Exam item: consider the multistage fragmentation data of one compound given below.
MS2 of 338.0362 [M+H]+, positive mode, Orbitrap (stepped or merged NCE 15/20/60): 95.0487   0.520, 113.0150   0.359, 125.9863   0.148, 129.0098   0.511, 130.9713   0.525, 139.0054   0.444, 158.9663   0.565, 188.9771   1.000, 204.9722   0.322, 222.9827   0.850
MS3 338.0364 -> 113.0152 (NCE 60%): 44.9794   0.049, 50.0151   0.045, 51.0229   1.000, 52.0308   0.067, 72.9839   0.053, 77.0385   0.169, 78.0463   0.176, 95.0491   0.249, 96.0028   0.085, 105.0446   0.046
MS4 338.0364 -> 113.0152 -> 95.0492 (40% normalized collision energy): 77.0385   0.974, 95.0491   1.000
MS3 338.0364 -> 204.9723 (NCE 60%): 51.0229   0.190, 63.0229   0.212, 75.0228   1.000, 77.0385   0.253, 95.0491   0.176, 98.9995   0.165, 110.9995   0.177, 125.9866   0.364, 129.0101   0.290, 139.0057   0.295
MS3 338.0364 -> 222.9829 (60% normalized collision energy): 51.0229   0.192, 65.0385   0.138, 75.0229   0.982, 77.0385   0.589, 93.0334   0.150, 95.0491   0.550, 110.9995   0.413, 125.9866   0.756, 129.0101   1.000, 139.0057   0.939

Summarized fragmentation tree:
C14H13ClN3O3S+ -(C8H7N3O3S)-> C6H6Cl+
C14H13ClN3O3S+ -(C7H7N3)-> C7H6ClO3S+
1. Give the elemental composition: C14H12ClN3O3S
2. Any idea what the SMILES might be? COc1ccc(Cl)cc1S(=O)(=O)n1nnc2cc(C)ccc21
